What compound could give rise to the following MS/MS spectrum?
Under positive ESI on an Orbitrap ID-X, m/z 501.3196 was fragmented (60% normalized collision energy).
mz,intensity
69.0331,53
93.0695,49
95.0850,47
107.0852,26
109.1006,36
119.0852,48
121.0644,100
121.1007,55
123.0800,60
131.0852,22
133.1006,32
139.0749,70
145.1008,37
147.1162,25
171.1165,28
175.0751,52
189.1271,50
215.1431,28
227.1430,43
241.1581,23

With [M+H-H2O]+ as the ion type, we get M = 501.3196 + 17.0033 = 518.3229.
At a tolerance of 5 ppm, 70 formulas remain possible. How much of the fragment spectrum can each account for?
C23H43FN6O6 +0.1 ppm, 93%
C31H47FO3S -0.2 ppm, 100%
C28H45F3O5 +1.9 ppm, 93%
C26H42N6O5 +2.4 ppm, 100%
C30H46O7 -2.8 ppm, 100%
Parsimony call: C30H46O7 (-2.8 ppm, RDBE 8) beats C26H42N6O5, which covers the fragments equally but needs more heteroatom kinds.
Formulas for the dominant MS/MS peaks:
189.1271 C13H17O+, loss of C17H28O5
175.0751 C11H11O2+, loss of C19H34O4
139.0749 C8H11O2+, loss of C22H34O4
123.0800 C8H11O+, loss of C22H34O5
121.1007 C9H13+, loss of C21H32O6
121.0644 C8H9O+, loss of C22H36O5
119.0852 C9H11+, loss of C21H34O6
93.0695 C7H9+, loss of C23H36O6
69.0331 C4H5O+, loss of C26H40O5
Q: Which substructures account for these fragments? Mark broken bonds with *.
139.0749 *C(=O)C(C)CC(=O)CC(*)C
Metabolite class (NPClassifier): Terpenoids / Triterpenoids
Which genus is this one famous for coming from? Ganoderma
Name: Ganoderic Acid C2; Formula: C30H46O7; SMILES: CC(CC(=O)CC(C)C1CC(O)C2(C)C3=C(C(=O)CC12C)C1(C)CCC(O)C(C)(C)C1CC3O)C(=O)O
